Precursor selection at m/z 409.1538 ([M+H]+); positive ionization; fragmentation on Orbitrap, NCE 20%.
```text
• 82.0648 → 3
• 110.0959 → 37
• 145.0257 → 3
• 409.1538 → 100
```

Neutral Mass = 408.1461
Candidate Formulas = C16H32ClF2O3PS (-0.3 ppm), C21H20F4N2O2 (+1.1 ppm), C16H21ClF4N6 (+3.2 ppm), C15H31ClF2N2O2S2 (-4.5 ppm); 87 CHNOPSFCl formulas within 5 ppm
Formula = C21H20F4N2O2
Fragments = 110.0959 C7H12N+
Groups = tertiary amine; carbamate; benzene ring; piperidine; aryl fluoride
Smiles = c1(F)cc(CN(C(=O)OC2CN3CCC2CC3)c2cccc(F)c2)cc(F)c1F
Name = Tarafenacin
